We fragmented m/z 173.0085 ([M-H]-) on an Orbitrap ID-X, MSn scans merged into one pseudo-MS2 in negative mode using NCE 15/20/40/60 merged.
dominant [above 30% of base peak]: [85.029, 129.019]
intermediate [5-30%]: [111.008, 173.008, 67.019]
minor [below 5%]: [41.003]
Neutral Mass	174.0164
Candidate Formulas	C4H8F2O3S (-2.6 ppm), C5HF3N4 (+2.6 ppm), C6H6O6 (-3.8 ppm), C7H7FO2S (+4.0 ppm)
Formula	C6H6O6
Fragments	129.019 C5H5O4-, 111.008 C5H3O3-, 85.029 C4H5O2-
Rdbe	4
Np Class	Fatty acids > Fatty Acids and Conjugates
Smiles	O=C(O)C=C(CC(=O)O)C(=O)O
Name	cis-Aconitic acid
